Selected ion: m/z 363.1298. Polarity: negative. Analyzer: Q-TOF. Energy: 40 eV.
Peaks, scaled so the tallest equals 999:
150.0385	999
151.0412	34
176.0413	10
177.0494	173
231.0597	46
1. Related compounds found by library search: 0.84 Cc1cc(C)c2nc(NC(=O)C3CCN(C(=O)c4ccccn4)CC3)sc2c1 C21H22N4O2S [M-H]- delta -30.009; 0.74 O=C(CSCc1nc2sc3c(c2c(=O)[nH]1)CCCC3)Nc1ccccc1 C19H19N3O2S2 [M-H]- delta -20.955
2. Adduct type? [M-H]-
3. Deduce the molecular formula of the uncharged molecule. C17H21FN4O2S
4. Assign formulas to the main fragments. 231.0597 C12H11N2OS-; 177.0494 C9H9N2S-; 150.0385 C8H8NS-
5. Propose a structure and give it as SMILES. N#Cc1c(NC(=O)CCN2CC(F)CC2C(N)=O)sc2c1CCCC2
